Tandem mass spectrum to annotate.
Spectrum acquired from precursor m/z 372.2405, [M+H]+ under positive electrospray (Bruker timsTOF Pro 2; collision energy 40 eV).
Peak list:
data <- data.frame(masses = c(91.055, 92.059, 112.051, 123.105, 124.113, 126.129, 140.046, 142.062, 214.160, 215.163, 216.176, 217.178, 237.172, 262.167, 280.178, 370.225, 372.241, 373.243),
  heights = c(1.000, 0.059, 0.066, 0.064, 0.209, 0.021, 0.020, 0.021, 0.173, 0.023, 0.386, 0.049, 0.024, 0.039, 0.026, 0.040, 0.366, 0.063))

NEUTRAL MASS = 371.2321
FORMULA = C20H29N5O2
SMILES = CCC1(CNC(=O)Cn2ncn(C)c2=O)CCN(Cc2ccccc2)CC1
NAME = N-[(1-benzyl-4-ethylpiperidin-4-yl)methyl]-2-(4-methyl-5-oxo-4,5-dihydro-1H-1,2,4-triazol-1-yl)acetamide
